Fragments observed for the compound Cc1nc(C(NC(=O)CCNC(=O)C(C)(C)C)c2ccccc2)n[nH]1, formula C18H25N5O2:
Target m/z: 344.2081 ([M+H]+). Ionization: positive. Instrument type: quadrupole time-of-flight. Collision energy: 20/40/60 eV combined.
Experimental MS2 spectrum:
77.0398:39 103.0553:27 131.0613:217 156.1029:64 172.0881:999 189.1146:20 344.2091:115
CCS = 184.8
